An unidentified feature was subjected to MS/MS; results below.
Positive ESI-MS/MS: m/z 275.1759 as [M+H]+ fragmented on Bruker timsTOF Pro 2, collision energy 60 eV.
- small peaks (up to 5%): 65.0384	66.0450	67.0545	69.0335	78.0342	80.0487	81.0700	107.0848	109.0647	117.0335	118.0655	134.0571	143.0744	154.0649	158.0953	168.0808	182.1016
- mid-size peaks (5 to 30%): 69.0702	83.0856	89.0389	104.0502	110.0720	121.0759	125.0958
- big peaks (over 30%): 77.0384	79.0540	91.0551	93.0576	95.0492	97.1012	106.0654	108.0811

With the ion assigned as [M+H]+, the free molecule has mass 275.1759 - 1.0073 = 274.1686.
A 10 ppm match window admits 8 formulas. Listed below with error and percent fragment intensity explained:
C9H22N8S -0.7 ppm, 85%
C16H22N2O2 +1.8 ppm, 98%
C9H19FN8O +7.4 ppm, 96%
Candidate C16H22N2O2 preferred (+1.8 ppm, RDBE 7); candidates such as C9H19FN8O achieve the same coverage only with more heteroatom kinds.
Main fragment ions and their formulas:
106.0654 C7H8N+, loss of C9H15NO2
93.0576 C6H7N+, loss of C10H16NO2
91.0551 C7H7+, loss of C9H16N2O2
79.0540 C6H7+, loss of C10H16N2O2
77.0384 C6H5+, loss of C10H18N2O2; phenyl
Substructures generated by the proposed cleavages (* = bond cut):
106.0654 *Nc1cc(*)ccc1C
91.0551 *c1ccc(C)c(*)c1
Pretty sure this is Cc1ccc(C(N)=O)cc1NC(=O)C1C(C)(C)C1(C)C - formula checks out as C16H22N2O2.
